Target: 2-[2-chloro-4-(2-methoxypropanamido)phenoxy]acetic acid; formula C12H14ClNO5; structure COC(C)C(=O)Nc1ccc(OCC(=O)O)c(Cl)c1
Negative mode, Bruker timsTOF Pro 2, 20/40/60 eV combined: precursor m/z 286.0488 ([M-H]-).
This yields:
228.0435 100
140.9984 8
153.0114 8
167.9858 3
Ion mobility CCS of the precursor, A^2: 175.4
